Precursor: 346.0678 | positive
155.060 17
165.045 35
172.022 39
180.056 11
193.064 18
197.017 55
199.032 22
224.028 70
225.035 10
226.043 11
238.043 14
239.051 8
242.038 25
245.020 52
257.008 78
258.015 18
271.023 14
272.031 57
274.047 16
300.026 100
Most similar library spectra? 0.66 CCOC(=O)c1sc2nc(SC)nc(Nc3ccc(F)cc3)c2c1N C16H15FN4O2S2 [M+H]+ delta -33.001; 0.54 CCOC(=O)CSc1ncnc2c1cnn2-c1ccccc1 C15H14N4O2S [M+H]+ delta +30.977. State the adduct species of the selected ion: [M+H]+. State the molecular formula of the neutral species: C16H15N3O2S2. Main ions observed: 300.026 C14H10N3OS2+; 272.031 C13H10N3S2+; 258.015 C12H8N3S2+; 242.038 C12H8N3OS+; 224.028 C12H6N3S+. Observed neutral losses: C2H6O (ethanol) to 300.026. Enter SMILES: CCOC(=O)c1sc2nc(SC)nc(-c3ccccc3)c2c1N. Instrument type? Orbitrap ID-X. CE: 60% (normalized).
